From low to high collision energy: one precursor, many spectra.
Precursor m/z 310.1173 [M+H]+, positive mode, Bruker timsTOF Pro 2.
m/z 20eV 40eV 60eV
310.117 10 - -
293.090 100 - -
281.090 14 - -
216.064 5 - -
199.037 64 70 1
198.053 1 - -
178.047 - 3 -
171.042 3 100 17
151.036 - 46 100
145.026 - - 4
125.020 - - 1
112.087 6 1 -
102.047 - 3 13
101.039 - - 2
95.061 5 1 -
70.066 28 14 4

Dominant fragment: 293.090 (C15H12F3N2O+) at low energy, 151.036 (C9H5F2+) at high energy.
Question: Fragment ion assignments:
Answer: 293.090 C15H12F3N2O+; 281.090 C14H12F3N2O+; 171.042 C9H6F3+; 151.036 C9H5F2+; 70.066 C4H8N+
Question: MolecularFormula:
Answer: C15H14F3N3O
Question: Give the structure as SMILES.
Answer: NC1(c2noc(C=Cc3ccc(C(F)(F)F)cc3)n2)CCC1
